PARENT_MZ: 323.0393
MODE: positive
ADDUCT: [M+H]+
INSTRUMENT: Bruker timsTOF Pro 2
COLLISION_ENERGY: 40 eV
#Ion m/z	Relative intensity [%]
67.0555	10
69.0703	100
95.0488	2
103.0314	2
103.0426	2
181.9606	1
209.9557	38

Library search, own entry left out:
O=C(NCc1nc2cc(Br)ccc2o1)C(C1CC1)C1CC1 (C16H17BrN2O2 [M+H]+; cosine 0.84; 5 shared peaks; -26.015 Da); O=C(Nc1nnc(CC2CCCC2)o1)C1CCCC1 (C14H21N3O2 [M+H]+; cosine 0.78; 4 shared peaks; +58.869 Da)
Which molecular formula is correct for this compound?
C14H15BrN2O2
Peak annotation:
209.9557 C8H5BrNO+; 69.0703 C5H9+; 67.0555 C5H7+
What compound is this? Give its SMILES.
CC1(C(=O)NCc2nc3cc(Br)ccc3o2)CCC1
